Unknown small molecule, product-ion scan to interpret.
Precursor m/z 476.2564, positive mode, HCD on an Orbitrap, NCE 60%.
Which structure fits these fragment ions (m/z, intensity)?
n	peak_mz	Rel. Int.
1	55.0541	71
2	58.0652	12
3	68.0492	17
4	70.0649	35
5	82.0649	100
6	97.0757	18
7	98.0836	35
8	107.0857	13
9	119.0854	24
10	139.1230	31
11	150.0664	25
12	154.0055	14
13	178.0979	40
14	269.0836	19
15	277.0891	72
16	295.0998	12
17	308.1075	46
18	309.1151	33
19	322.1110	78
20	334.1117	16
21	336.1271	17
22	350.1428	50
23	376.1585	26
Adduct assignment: [M+H]+
Give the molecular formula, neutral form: C26H30FN7O
Annotation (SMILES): c1c(F)c(OC)cc2c(-c3cnn4cc(N5CCC(N6CCN(C)CC6)CC5)cnc34)ccnc12
Structure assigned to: ALK2-IN-4
